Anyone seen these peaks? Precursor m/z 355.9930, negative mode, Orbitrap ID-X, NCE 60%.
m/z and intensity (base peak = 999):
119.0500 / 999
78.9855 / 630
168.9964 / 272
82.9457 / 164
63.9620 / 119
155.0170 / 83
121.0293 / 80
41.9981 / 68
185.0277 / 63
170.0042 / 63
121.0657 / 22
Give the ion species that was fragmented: [M-H]-
Formula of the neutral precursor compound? C12H14Cl2FNO4S
Formula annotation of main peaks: 185.0277 C8H9O3S-; 168.9964 C7H5O3S-; 155.0170 C7H7O2S-; 82.9457 CHCl2-; 78.9855 CH3O2S-; 63.9620 O2S-; 41.9981 CNO-
Are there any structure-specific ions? 41.9981 = cyanate
Name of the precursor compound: Florfenicol
Candidate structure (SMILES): c1cc(S(C)(=O)=O)ccc1C(O)C(CF)NC(=O)C(Cl)Cl
